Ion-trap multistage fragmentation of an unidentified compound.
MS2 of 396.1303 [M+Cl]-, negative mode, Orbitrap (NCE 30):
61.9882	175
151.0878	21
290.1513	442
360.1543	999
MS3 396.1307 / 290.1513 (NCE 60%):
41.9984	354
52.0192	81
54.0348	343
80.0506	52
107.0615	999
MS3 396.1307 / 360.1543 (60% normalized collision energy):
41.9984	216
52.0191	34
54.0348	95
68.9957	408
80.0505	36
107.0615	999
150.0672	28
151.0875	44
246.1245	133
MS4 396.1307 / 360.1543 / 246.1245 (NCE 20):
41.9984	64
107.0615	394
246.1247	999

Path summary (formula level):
C16H22ClF3N3O3-, minus CH2ClF3 gives C15H20N3O3-
C16H22ClF3N3O3-, minus ClH gives C16H21F3N3O3-, minus C3H5F3O gives C13H16N3O2-
1. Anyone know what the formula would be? C16H22F3N3O3
2. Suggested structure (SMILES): C1CC(O)(C(F)(F)F)CCC1NC(=O)c1n[nH]c2c1CC(C)OC2C
